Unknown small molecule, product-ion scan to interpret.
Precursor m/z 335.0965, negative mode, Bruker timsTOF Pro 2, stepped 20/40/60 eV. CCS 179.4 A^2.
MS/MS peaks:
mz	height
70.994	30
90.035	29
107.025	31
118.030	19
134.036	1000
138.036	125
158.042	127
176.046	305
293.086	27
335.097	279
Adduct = [M-H]-
Formula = C15H14F2N4O3
Smiles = c1ccnc(NC(=O)c2oc(C3CC3)nc2C(F)F)c1NC(C)=O
